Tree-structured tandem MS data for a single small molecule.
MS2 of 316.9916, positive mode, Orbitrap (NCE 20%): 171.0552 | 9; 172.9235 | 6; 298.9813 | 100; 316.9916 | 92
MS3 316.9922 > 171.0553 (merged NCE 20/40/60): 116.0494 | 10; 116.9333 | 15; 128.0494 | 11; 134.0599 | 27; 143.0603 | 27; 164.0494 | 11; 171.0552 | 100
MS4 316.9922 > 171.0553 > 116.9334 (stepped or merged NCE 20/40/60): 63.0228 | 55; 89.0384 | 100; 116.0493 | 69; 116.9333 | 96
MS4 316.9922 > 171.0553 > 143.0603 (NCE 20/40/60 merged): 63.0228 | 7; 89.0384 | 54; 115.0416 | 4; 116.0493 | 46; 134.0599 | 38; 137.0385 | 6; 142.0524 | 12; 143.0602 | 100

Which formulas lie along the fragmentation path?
C14H10BrN2O2+ -(C4H3BrO)-> C10H7N2O+ -(CO)-> C9H7N2+
Adduct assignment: [M+H]+. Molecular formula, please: C14H9BrN2O2. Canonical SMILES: O=C(Nc1cccc2cccnc12)c1ccc(Br)o1.
